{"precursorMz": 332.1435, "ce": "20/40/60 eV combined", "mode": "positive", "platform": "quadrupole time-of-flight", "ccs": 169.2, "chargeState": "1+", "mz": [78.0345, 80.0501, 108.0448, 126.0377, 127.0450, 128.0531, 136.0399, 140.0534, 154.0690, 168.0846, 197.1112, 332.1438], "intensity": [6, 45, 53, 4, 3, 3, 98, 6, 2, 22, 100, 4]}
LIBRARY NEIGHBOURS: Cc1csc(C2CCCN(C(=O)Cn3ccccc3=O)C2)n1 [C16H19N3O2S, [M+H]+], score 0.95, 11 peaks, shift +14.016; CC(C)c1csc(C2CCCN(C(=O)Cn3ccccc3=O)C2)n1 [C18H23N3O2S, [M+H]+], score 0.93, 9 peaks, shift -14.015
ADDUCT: [M+H]+
CANDIDATE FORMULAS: C8H23FN7O2PS (+2.0 ppm), C17H21N3O2S (+2.3 ppm), C11H23F2N3O4S (-4.6 ppm), C10H24ClFN5O2P (+6.7 ppm); 55 CHNOPSFCl formulas within 10 ppm
FORMULA: C17H21N3O2S
GROUPS: amide, pyridine, piperidine, thiazole
SMILES: CCc1csc(C2CCCN(C(=O)Cn3ccccc3=O)C2)n1
NAME: 1-{2-[3-(4-ethyl-1,3-thiazol-2-yl)piperidin-1-yl]-2-oxoethyl}-1,2-dihydropyridin-2-one
